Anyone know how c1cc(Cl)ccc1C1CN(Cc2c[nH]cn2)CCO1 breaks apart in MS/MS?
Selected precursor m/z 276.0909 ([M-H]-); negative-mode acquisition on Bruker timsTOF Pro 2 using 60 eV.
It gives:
[111.001,1.000]
[79.030,0.267]
[81.045,0.258]
[80.038,0.176]
[78.034,0.104]
[93.045,0.048]
[92.025,0.039]
[95.063,0.036]
[141.009,0.032]
[84.045,0.031]
[153.012,0.026]
